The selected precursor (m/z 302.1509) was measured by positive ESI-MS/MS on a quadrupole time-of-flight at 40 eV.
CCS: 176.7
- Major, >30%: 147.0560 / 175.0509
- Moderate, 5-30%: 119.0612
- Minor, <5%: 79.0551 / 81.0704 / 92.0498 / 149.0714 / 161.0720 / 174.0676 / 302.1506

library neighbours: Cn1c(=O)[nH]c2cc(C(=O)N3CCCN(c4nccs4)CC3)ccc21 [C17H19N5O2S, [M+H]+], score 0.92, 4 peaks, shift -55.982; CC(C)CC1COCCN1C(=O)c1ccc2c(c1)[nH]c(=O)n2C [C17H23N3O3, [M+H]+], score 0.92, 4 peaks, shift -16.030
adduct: [M+H]+
neutral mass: 301.1426
formula: C16H19N3O3
fragments: 175.0509 C9H7N2O2+; 147.0560 C8H7N2O+; 119.0612 C7H7N2+
groups: amide, benzene ring, imidazole
smiles: Cn1c(=O)[nH]c2ccc(C(=O)N3CC4(CCOCC4)C3)cc21
